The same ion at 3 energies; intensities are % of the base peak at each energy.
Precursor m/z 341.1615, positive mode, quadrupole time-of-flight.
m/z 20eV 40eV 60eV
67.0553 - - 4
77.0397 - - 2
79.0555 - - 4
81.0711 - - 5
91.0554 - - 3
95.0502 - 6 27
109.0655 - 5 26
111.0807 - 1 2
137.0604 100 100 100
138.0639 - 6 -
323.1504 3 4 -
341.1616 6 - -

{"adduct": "[M+H]+", "fragments": "137.0604 C8H9O2+; 109.0655 C7H9O+; 95.0502 C6H7O+", "formula": "C18H20N4O3", "smiles": "Cc1oc(C)c(C(=O)Nc2cccc(OCCn3cncn3)c2)c1C"}
